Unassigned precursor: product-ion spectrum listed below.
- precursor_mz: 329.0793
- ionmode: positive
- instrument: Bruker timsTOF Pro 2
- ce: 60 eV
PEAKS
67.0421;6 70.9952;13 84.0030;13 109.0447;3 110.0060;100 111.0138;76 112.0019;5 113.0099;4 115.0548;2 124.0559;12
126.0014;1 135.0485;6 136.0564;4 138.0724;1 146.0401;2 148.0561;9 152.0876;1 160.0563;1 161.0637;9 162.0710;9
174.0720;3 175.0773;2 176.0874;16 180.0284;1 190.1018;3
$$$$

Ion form [M+H]+; neutral M computed as 329.0793 - 1.0073 = 328.0720.
Elemental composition C14H17FN2O2S2 (+1.4 ppm, RDBE 7), picked from 90 formulas within 10 ppm.
Taking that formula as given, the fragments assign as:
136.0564 C8H7FN+, loss of C6H11NO2S2
124.0559 C7H7FN+, loss of C7H11NO2S2
111.0138 C5H5NS+, loss of C9H13FNO2S
110.0060 C5H4NS+, loss of C9H14FNO2S
Fragment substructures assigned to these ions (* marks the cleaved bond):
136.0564 *N(CC)c1cccc(F)c1
111.0138 *Cc1csc(C*)n1
110.0060 *Cc1csc(C*)n1
Compound: c1(N(CC)Cc2csc(CS(C)(=O)=O)n2)cccc(F)c1; Formula: C14H17FN2O2S2
